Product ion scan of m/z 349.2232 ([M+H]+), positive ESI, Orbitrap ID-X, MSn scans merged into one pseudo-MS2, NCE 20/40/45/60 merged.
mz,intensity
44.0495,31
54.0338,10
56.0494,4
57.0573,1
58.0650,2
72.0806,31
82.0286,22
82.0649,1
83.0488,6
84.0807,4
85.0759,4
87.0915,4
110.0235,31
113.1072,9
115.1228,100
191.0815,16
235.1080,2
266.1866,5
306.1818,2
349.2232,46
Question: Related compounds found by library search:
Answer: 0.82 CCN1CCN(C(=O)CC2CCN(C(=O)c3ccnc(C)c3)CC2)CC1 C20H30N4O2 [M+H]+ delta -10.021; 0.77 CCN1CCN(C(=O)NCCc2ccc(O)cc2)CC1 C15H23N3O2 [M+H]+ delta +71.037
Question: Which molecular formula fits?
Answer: C18H28N4O3
Question: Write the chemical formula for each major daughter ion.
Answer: 115.1228 C6H15N2+; 110.0235 C5H4NO2+; 82.0286 C4H4NO+; 72.0806 C4H10N+; 44.0495 C2H6N+
Question: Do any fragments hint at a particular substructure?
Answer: 84.0807 = tetrahydropyridinium (piperidine type)
Question: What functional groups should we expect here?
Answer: amide; tertiary amine; piperidine; piperazine
Question: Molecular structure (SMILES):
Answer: O=C(c1ocnc1C)N1CCC(CC(=O)N2CCN(CC)CC2)CC1
